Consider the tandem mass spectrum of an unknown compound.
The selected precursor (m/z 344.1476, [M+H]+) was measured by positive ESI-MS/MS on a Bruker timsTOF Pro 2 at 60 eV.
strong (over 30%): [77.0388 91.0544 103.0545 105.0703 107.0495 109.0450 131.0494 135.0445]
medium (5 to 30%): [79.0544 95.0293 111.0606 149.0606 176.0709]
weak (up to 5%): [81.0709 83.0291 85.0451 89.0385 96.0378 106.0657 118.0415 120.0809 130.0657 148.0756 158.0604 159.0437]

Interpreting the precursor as [M+H]+ gives M = 344.1476 - 1.0073, i.e. 343.1403 Da.
We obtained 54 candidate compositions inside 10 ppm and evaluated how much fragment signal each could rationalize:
C12H18FN7O4 -0.3 ppm, 100%
C17H20F3NO3 +2.3 ppm, 100%
C13H19F2N7S +3.7 ppm, 100%
C17H23F2NO2S -4.2 ppm, 100%
C20H19F2NO2 +5.6 ppm, 100%
C17H20F3NO3 and C12H18FN7O4 explain the fragments about equally well. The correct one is C17H20F3NO3 (+2.3 ppm, RDBE 7).
Breaking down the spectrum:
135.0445 C8H7O2+, loss of C9H14F3NO
131.0494 C9H7O+, loss of C8H14F3NO2
109.0450 C7H6F+, loss of C10H15F2NO3
107.0495 C7H7O+, loss of C10H14F3NO2
105.0703 C8H9+, loss of C9H12F3NO3
103.0545 C8H7+, loss of C9H14F3NO3
91.0544 C7H7+, loss of C10H14F3NO3; benzyl/tropylium
Compound: O=C(CCc1ccc(C(=O)O)cc1)NC1CCCC(C(F)(F)F)C1; Formula: C17H20F3NO3
